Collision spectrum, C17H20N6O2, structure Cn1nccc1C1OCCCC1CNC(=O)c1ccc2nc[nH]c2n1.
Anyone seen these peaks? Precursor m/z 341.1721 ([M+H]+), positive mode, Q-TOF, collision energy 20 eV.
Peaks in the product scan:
97.066/0.03 = C6H9O+, 146.036/0.10 = C7H4N3O+, 163.062/0.04 = C7H7N4O+, 167.119/1.00 = C9H15N2O+, 175.062/0.79 = C8H7N4O+, 179.119/0.88 = C10H15N2O+, 341.173/0.40 = C17H21N6O2+
Collision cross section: 183.3
